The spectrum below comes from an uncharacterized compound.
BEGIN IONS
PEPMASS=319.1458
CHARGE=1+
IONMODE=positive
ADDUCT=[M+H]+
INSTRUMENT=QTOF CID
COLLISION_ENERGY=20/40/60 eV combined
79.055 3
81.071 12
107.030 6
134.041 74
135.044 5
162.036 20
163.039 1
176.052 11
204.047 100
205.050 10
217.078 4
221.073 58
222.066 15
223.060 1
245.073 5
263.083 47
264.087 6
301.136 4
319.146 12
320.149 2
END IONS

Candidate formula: C17H19FN2O3
Suggested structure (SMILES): Cc1oc(-c2ccccc2F)nc1C(=O)NC1COC(C)(C)C1
What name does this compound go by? N-(5,5-dimethyloxolan-3-yl)-2-(2-fluorophenyl)-5-methyl-1,3-oxazole-4-carboxamide
